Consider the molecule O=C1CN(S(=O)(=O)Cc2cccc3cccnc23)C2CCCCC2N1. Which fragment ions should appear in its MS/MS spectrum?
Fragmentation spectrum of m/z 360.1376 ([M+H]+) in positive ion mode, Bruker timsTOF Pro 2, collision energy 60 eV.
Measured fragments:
peaks <- data.frame(mz = c(115.055, 116.050, 141.058, 142.066),
  intensity = c(10, 4, 10, 100),
  ann = c(NA, NA, NA, "C10H8N+"))
CCS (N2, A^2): 181.6
